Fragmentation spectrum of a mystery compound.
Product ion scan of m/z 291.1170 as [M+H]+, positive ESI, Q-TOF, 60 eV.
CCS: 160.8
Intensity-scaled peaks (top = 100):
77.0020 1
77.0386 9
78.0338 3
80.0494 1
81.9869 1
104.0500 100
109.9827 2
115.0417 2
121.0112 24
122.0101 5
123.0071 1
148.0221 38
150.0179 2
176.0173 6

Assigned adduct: [M+H]+. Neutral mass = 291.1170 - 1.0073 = 290.1097 Da.
Neutral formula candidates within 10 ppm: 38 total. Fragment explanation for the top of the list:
C15H18N2O2S +2.8 ppm, 96%
C10H19ClN6S +5.8 ppm, 77%
C12H16F2N2O4 +6.6 ppm, 81%
C8H15FN8OS +8.2 ppm, 98%
C10H16F2N6S -9.6 ppm, 91%
Fragment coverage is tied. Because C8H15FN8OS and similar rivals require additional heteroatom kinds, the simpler C15H18N2O2S is chosen (+2.8 ppm; RDBE 8).
Fragments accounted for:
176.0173 C9H6NOS+, loss of C6H13NO
148.0221 C8H6NS+, loss of C7H13NO2
104.0500 C7H6N+, loss of C8H13NO2S
For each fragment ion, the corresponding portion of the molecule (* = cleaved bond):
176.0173 *C(=O)c1sccc1-n1cccc1
148.0221 *c1sccc1-n1cccc1
Pretty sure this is N-[1-(oxolan-2-yl)ethyl]-3-(1H-pyrrol-1-yl)thiophene-2-carboxamide, C15H18N2O2S, SMILES s1ccc(-n2cccc2)c1C(=O)NC(C)C1CCCO1.
